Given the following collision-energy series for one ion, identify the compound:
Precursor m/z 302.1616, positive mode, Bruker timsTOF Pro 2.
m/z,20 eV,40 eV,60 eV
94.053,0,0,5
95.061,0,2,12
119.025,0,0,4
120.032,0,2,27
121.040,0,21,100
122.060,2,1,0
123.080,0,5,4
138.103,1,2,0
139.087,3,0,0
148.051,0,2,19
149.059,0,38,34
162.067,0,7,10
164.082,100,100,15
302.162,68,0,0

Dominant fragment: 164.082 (C8H10N3O+) at low energy, 121.040 (C6H5N2O+) at high energy.
Adduct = [M+H]+
Fragments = 164.082 C8H10N3O+; 148.051 C7H6N3O+; 121.040 C6H5N2O+; 95.061 C5H7N2+
Formula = C15H19N5O2
Smiles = COc1ncccc1CNC(=O)Nc1ccc(N(C)C)nc1
